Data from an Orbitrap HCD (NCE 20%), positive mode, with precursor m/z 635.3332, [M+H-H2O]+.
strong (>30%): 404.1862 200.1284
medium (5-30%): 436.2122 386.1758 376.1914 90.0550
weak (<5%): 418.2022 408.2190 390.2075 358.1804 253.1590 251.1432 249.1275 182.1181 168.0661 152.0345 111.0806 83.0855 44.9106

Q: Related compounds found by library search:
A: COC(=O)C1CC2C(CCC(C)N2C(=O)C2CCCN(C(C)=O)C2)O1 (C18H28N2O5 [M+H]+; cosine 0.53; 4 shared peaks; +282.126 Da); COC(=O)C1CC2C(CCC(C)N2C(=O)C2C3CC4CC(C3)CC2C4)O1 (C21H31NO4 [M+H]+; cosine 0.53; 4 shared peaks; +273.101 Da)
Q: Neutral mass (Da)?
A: 652.3360
Q: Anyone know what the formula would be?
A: C36H48N2O9
Q: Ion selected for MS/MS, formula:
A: C36H47N2O8+
Q: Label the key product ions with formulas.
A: 436.2122 C26H30NO5+; 418.2022 C26H28NO4+; 404.1862 C25H26NO4+; 386.1758 C25H24NO3+; 376.1914 C24H26NO3+; 200.1284 C10H18NO3+; 90.0550 C3H8NO2+; 83.0855 C6H11+
Q: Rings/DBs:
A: 14
Q: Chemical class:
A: Organic acids and derivatives > Carboxylic acids and derivatives
Q: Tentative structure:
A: COC1C=CC=CC=CCC(OC(=O)C(C)NC(=O)C2CCCCC2)C(C)C(O)C(C)=CCCC2=C(O)C(=O)C=C(NC(=O)C1)C2=O
Q: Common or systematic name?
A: Hydroxymycotrienin A
